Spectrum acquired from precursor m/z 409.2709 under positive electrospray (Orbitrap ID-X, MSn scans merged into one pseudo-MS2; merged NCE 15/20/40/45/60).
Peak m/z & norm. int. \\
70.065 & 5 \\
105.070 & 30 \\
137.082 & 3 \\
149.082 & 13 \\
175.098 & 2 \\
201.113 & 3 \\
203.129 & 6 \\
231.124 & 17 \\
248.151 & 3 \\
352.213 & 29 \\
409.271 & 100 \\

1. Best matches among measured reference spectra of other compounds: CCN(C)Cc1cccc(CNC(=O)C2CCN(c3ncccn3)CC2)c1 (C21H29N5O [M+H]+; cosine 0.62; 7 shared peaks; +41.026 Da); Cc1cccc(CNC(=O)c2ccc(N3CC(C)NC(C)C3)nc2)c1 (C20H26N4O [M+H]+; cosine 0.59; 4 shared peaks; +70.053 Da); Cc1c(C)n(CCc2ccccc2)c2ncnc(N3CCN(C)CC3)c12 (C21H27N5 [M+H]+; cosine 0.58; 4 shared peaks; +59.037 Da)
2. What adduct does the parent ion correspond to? [M+H]+
3. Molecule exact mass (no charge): 408.2638
4. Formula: C23H32N6O
5. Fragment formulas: 352.213 C20H26N5O+, 231.124 C12H15N4O+, 203.129 C11H15N4+, 149.082 C7H9N4+, 105.070 C8H9+
6. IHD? 11
7. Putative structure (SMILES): CC(NC(=O)C1CCN(c2cncnc2N2CCN(C)CC2)CC1)c1ccccc1
